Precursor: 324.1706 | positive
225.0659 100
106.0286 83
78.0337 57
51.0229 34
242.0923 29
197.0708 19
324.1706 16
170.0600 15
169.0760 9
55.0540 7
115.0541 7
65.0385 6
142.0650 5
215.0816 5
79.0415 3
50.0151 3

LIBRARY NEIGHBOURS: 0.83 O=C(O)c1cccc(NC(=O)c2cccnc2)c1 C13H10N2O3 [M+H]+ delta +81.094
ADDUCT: [M+H]+
NEUTRAL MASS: 323.1634
CANDIDATE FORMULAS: C19H21N3O2 (-0.2 ppm), C11H22F5N3O2 (+0.3 ppm), C12H21N9S (-2.3 ppm), C14H22ClN7 (+2.5 ppm); 14 CHNOPSFCl formulas within 5 ppm
FORMULA: C19H21N3O2
FRAGMENTS: 225.0659 C13H9N2O2+; 106.0286 C6H4NO+; 78.0337 C5H4N+
GROUPS: amide, benzene ring, pyridine
SMILES: O=C(Nc1cccc(C(=O)NC2CCCCC2)c1)c1cccnc1
INSTRUMENT: Orbitrap ID-X, MSn scans merged into one pseudo-MS2
COLLISION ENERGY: merged NCE 20/30/40/60
